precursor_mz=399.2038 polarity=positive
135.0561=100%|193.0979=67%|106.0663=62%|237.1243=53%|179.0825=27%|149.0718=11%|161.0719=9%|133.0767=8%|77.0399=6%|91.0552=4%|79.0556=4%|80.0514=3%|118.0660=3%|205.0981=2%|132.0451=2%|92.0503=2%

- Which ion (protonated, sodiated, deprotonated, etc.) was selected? [M+H]+
- How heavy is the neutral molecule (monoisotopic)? 398.1954
- State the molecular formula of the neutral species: C21H26N4O4
- Precursor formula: C21H27N4O4+
- Candidate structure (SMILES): COCCn1nc(C(=O)N2CC(=O)Nc3ccccc3C2)c2c1C(C)OC(C)C2
- Instrument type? Bruker timsTOF Pro 2
- Energy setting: 60 eV
- CCS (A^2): 195.1
